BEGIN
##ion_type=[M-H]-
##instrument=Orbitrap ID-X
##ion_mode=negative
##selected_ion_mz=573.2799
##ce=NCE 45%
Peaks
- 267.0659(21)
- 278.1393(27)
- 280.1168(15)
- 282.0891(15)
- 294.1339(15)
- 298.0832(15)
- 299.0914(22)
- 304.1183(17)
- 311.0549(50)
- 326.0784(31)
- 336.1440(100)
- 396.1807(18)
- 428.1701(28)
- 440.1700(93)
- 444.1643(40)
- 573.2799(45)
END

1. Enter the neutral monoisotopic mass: 574.2890
2. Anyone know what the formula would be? C30H42N2O9
3. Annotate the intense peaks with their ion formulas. 444.1643 C23H26NO8-; 440.1700 C24H26NO7-; 336.1440 C17H22NO6-
4. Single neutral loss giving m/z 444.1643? C7H15NO
5. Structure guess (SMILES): O=C(Cc1c(CC)c(O)cc(O)c1C(=O)c1ccc(OCCN2CCOCC2)c(OC)c1)N(CCOC)CCOC
